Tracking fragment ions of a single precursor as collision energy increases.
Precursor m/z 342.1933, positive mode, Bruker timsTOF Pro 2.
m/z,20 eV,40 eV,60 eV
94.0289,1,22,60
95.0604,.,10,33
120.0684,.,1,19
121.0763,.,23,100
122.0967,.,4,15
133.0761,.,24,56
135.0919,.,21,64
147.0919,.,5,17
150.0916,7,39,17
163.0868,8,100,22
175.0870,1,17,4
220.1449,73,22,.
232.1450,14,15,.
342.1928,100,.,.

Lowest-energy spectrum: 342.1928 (C18H24N5O2+) on top. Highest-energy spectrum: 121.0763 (C7H9N2+) on top.
{"adduct": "[M+H]+", "fragments": "232.1450 C13H18N3O+; 220.1449 C12H18N3O+; 175.0870 C10H11N2O+; 163.0868 C9H11N2O+; 150.0916 C9H12NO+; 147.0919 C9H11N2+; 135.0919 C8H11N2+; 133.0761 C8H9N2+", "formula": "C18H23N5O2", "smiles": "Cn1ccnc1C1C(CNC(=O)c2cc[nH]c2)CCC(=O)N1C1CC1"}
